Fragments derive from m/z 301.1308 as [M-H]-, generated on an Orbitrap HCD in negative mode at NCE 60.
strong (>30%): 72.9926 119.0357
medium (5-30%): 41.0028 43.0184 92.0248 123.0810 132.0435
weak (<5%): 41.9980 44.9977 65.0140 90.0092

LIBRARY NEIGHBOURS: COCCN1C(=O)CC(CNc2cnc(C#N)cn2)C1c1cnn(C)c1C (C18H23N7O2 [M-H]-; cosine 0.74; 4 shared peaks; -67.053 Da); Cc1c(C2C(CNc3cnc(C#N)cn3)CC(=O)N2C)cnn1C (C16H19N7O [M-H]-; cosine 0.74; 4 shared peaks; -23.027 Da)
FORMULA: C15H18N4O3
PRECURSOR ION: C15H17N4O3-
RDBE: 9
SMILES: N#Cc1cncnc1N1CCC(C2CCC(C(=O)O)O2)CC1
NAME: (2R,5S)-5-[1-(5-cyanopyrimidin-4-yl)piperidin-4-yl]oxolane-2-carboxylic acid
